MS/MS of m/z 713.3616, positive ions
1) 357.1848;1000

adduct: [2M+H]+
neutral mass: 356.1770
formula: C17H28N2O4S
instrument: Bruker timsTOF Pro 2
collision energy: 20 eV
ccs: 271.7
